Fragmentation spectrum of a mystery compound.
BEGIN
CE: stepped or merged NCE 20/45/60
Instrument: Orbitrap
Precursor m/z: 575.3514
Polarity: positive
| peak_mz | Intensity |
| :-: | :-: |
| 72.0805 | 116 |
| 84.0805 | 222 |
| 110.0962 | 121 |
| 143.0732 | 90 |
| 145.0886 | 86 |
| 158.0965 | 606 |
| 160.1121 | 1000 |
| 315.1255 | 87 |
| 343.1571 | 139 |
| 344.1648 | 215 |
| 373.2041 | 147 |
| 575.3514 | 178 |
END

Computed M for [M+H]+: 575.3514 - 1.0073 = 574.3441
Only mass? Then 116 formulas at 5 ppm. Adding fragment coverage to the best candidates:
C27H49Cl2FN8 0.0 ppm, 92%
C28H46F4N6S +0.1 ppm, 100%
C35H47ClN4O +0.5 ppm, 100%
C34H47N4O2P +0.8 ppm, 100%
C36H42N6O +3.7 ppm, 100%
Fragment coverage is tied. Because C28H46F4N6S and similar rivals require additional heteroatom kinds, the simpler C36H42N6O is chosen (+3.7 ppm; RDBE 19).
Product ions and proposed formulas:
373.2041 C23H25N4O+, loss of C13H18N2
344.1648 C21H20N4O+, loss of C15H23N2
160.1121 C11H14N+, loss of C25H29N5O
158.0965 C11H12N+, loss of C25H31N5O
84.0805 C5H10N+, loss of C31H33N5O
Annotated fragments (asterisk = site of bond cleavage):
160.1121 *CCn1cc(C)c2ccccc21
158.0965 *CCn1cc(C)c2ccccc21
84.0805 *CN1CCCC1
So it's Cc1cn(CCN2CCN(c3ccccc3-c3cc(C#N)cc(C(=O)NCCCN4CCCC4)c3)CC2)c2ccccc12, which fits C36H42N6O.
